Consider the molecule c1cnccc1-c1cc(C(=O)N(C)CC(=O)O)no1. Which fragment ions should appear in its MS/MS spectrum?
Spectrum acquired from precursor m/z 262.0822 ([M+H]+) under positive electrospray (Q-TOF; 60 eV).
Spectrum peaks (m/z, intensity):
Strong | 79.042	119.061	80.050	92.050	118.054
Medium | 78.035	147.056	120.045	104.050	105.045
Weak | 117.046	129.046	68.014	91.042	102.035	90.034
